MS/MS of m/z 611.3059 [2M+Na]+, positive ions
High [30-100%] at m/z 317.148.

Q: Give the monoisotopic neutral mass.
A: 294.1580
Q: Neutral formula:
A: C15H22N2O4
Q: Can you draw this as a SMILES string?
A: CCOc1ccccc1OCC(=O)NCC(C)(C)C(N)=O
Q: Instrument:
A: Bruker timsTOF Pro 2
Q: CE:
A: 40 eV
Q: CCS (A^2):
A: 249.2
